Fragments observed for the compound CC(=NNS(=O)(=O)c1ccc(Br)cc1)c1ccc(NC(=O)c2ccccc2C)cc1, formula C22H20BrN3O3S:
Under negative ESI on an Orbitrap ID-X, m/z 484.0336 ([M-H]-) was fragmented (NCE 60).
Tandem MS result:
78.918; 100.0
96.929; 3.8
170.944; 6.4
218.911; 25.3
